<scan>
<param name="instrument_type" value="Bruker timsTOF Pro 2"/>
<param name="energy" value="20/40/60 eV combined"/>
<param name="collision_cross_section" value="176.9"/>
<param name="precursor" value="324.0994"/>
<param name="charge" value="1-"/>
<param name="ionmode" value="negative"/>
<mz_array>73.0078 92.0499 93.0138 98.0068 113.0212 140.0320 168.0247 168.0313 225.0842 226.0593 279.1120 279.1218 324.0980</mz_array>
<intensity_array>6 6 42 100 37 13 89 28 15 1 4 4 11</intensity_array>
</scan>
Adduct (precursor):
[M-H]-
Product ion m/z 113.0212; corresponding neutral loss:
C9H13N3OS
From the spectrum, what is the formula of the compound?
C15H17F2N3OS
Unsaturation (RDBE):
8
Any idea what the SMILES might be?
CCC(NC(=O)NCc1cc(F)cc(F)c1)c1nc(C)cs1
